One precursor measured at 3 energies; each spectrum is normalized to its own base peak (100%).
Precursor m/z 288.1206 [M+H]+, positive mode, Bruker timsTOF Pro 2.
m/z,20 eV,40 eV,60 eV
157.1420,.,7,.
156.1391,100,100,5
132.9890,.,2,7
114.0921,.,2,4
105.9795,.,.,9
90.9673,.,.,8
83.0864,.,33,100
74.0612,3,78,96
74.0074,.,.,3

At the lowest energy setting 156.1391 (C9H18NO+) is the base peak; at the highest, 83.0864 (C6H11+) is.
{"fragments": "156.1391 C9H18NO+; 83.0864 C6H11+; 74.0612 C3H8NO+", "formula": "C12H21N3OS2", "smiles": "CSc1nnc(CN(CCO)C2CCCCC2)s1"}
